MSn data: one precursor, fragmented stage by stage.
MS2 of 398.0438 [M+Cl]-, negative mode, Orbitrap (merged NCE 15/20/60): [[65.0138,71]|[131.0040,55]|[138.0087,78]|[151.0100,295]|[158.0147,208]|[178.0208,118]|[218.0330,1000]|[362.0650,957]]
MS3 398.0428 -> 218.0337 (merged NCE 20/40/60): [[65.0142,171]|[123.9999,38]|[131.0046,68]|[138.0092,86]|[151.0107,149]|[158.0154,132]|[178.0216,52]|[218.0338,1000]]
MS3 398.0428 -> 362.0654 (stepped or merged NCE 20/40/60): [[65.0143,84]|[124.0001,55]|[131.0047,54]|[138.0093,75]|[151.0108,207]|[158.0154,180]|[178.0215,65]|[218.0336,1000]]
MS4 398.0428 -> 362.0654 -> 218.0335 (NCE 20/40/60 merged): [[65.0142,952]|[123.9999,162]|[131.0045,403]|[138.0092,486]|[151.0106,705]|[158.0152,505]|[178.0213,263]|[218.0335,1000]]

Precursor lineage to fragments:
C16H9ClF4N5O- -(C8H5ClN2O)-> C8H4F4N3-
C16H9ClF4N5O- -(ClH)-> C16H8F4N5O- -(C8H4N2O)-> C8H4F4N3-
formula	C16H9F4N5O
smiles	N#Cc1ccc(NC(=O)c2cc3nc(C(F)F)cc(C(F)F)n3n2)cc1
